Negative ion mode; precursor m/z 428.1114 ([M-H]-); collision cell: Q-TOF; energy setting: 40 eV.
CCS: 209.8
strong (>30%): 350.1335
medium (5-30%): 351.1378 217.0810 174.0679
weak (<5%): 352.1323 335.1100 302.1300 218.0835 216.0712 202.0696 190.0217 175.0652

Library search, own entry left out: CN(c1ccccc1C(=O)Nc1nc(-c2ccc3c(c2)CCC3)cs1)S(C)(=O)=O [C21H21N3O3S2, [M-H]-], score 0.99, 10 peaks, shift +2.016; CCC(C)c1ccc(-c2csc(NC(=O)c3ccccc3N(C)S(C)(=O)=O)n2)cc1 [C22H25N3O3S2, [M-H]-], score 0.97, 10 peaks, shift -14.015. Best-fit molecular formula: C21H23N3O3S2. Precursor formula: C21H22N3O3S2-. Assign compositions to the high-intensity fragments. 350.1335 C20H20N3OS-; 217.0810 C12H13N2S-; 202.0696 C12H12NS-. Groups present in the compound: amide, aniline nitrogen, sulfonamide, benzene ring, thiazole. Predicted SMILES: CC(C)c1ccc(-c2csc(NC(=O)c3ccccc3N(C)S(C)(=O)=O)n2)cc1.
